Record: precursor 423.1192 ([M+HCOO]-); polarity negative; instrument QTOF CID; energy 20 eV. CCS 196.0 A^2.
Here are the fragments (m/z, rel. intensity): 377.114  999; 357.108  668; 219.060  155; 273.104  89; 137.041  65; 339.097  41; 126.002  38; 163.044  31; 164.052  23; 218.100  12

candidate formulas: C19H20F2N2O2S (-0.9 ppm), C13H27FO7S2 (+7.3 ppm), C11H16F6N6O2 (-7.7 ppm), C22H16F2N2O2 (+8.0 ppm); 139 CHNOPSFCl formulas within 10 ppm
formula: C19H20F2N2O2S
smiles: CC(NC(=O)C1CCCN(C(=O)c2cccs2)C1)c1ccc(F)cc1F
